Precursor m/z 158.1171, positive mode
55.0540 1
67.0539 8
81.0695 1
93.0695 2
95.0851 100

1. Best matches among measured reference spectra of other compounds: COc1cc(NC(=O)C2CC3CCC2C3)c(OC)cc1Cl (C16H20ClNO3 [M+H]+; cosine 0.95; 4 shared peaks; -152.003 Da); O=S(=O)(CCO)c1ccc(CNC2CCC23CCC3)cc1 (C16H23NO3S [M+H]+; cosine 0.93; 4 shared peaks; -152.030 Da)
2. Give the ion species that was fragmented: [M+H]+
3. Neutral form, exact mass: 157.1103
4. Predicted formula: C8H15NO2
5. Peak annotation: 95.0851 C7H11+, 67.0539 C5H7+
6. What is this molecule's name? tranexamic acid
7. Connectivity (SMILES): NCC1CCC(C(=O)O)CC1
8. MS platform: Orbitrap ID-X
9. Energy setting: 30% (normalized)
